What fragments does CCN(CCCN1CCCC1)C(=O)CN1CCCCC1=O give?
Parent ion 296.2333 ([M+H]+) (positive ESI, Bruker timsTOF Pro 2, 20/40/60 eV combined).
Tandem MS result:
- Strong (above 30% of base peak): 84.0810 [C5H10N+],112.0760 [C6H10NO+],140.0711 [C7H10NO2+],225.1604 [C12H21N2O2+],296.2336 [C16H30N3O2+]
- Medium (5-30%): 157.1704 [C9H21N2+]
- Weak (below 5%): 86.0969 [C5H12N+],112.1123 [C7H14N+]
Collision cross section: 165.6
